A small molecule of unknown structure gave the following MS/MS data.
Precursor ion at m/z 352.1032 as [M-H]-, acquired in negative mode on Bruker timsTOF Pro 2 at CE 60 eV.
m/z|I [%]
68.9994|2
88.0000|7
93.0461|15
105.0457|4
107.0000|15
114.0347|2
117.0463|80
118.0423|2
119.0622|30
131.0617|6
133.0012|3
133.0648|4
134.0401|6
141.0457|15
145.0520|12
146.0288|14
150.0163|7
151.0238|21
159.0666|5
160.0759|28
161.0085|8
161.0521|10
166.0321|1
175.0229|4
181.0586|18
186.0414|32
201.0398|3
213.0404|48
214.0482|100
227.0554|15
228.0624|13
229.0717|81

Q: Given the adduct [M-H]-, what is the neutral mass? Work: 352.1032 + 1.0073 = 353.1105 Da.
84 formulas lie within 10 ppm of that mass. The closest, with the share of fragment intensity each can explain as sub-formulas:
C16H18F2N3O2P 0.0 ppm, 99%
C15H14F3N5O2 +1.5 ppm, 100%
C12H15F4N5O3 -1.8 ppm, 98%
C11H16N9O3P -2.5 ppm, 97%
C13H19F3N3O3P -3.2 ppm, 98%
m/z 159.0666 unexplained by C16H18F2N3O2P; explained by C15H14F3N5O2 as C8H7N4-.
Top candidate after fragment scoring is C15H14F3N5O2 at +1.5 ppm with RDBE 10.
So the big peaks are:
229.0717 C9H8F3N4-, loss of C6H5NO2
227.0554 C9H6F3N4-, loss of C6H7NO2
213.0404 C8H4F3N4-, loss of C7H9NO2
201.0398 C7H4F3N4-, loss of C8H9NO2
159.0666 C8H7N4-, loss of C7H6F3NO2
145.0520 C7H5N4-, loss of C8H8F3NO2
Assigned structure Cc1nc2nc(C(F)(F)F)nn2c(C)c1CC(=O)NCc1ccco1; molecular formula C15H14F3N5O2.
